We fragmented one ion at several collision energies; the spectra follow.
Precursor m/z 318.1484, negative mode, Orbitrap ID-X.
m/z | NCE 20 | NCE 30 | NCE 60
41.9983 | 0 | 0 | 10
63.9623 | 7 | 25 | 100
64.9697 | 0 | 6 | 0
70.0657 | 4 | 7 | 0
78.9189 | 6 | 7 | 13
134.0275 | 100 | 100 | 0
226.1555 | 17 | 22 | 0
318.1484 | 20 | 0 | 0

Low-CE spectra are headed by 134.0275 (C4H8NO2S-); high-CE spectra are headed by 63.9623 (O2S-).
Name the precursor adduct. [M-H]-
Proposed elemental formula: C13H25N3O4S
Annotation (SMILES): CC1(C)COCCN1CCNC(=O)N1CCS(=O)(=O)CC1
